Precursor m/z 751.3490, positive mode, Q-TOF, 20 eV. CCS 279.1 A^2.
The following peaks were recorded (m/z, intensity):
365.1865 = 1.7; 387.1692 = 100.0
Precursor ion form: [2M+Na]+. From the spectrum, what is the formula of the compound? C22H24N2O3.
